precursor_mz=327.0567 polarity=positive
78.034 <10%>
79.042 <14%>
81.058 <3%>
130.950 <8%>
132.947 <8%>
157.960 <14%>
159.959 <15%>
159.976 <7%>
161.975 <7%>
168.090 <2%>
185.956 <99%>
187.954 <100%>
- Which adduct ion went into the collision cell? [M+H]+
- What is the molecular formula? C11H15BrN6O
- Assign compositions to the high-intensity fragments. 185.956 C6H5BrNO+; 159.976 C5H7BrN+; 157.960 C5H5BrN+; 79.042 C5H5N+; 78.034 C5H4N+
- Anyone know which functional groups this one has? amide, aryl bromide
- Best-matching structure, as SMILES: CCCC(NC(=O)c1cc(Br)cn1C)c1nnn[nH]1
- So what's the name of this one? 4-bromo-1-methyl-N-[1-(1H-1,2,3,4-tetrazol-5-yl)butyl]-1H-pyrrole-2-carboxamide
- Which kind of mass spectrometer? Bruker timsTOF Pro 2
- Energy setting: 20/40/60 eV combined
- CCS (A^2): 168.1
